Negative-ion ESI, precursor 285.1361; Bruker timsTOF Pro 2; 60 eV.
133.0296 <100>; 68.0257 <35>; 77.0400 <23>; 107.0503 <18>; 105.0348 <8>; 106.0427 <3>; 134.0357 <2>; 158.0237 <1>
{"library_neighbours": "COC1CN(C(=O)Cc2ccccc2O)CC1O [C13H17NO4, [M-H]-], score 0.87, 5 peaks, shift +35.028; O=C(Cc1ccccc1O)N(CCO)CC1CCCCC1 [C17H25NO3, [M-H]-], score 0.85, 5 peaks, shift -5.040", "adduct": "[M-H]-", "neutral_mass": "286.1430", "candidate_formulas": "C15H18N4O2 (+1.4 ppm), C10H21F3N4S (-1.8 ppm), C10H24FN2O4P (-8.4 ppm), C9H23ClN4O4 (+9.1 ppm); 24 CHNOPSFCl formulas within 10 ppm", "formula": "C15H18N4O2", "rdbe": "9", "smiles": "O=C(Cc1ccccc1O)N1CCCC1Cn1ccnn1"}
